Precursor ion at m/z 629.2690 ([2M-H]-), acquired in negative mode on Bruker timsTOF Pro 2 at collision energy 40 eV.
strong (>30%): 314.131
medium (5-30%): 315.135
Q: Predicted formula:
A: C17H18FN3O2
Q: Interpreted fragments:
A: 314.131 C17H17FN3O2-
